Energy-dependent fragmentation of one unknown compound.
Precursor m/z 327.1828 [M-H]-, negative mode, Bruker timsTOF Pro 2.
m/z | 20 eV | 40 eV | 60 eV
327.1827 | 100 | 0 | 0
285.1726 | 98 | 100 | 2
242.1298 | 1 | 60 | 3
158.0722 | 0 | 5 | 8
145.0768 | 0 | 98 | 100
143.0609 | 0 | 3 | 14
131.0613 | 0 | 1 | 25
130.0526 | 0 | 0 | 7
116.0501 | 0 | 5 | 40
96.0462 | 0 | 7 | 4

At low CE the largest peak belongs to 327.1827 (C18H23N4O2-); by high CE, 145.0768 (C9H9N2-) is largest.
Which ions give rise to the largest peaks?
285.1726 C16H21N4O-; 242.1298 C14H16N3O-; 145.0768 C9H9N2-; 143.0609 C9H7N2-; 131.0613 C8H7N2-; 116.0501 C8H6N-
Top-ranked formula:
C18H24N4O2
Candidate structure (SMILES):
CC(=O)N1CCC(C)(C(=O)NCc2nc3cccc(C)c3n2C)C1
